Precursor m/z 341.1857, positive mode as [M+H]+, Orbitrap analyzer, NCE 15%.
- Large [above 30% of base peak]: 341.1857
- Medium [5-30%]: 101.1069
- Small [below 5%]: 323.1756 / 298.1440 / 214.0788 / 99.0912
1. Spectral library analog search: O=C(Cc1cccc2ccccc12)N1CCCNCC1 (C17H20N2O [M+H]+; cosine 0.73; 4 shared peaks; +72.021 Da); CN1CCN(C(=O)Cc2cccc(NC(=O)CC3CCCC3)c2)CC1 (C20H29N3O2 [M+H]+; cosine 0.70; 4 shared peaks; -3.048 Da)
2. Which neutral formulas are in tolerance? C18H26F2N2S (-0.2 ppm), C10H22F2N8O3 (+0.4 ppm), C20H24N2O3 (-0.8 ppm), C15H25ClN6O (+1.7 ppm); 19 CHNOPSFCl formulas within 5 ppm
3. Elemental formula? C20H24N2O3
4. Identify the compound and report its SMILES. O=C(COc1ccc(OCc2ccccc2)cc1)N1CCCNCC1
